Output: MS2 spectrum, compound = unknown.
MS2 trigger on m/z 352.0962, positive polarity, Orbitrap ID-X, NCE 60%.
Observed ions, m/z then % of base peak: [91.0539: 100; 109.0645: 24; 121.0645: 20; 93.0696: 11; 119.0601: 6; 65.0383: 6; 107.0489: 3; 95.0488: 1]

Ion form [M+H]+; neutral M computed as 352.0962 - 1.0073 = 351.0889.
Accurate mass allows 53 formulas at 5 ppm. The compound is C15H17N3O5S (+0.1 ppm, 9 rings plus double bonds).
Subformula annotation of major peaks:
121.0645 C8H9O+, loss of C7H9N3O4S
109.0645 C7H9O+, loss of C8H9N3O4S
107.0489 C7H7O+, loss of C8H11N3O4S
93.0696 C7H9+, loss of C8H9N3O5S
91.0539 C7H7+, loss of C8H11N3O5S; benzyl/tropylium
65.0383 C5H5+, loss of C10H13N3O5S
Taken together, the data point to COc1ccccc1CN(C1CC1)S(=O)(=O)c1[nH]ncc1C(=O)O (C15H17N3O5S).
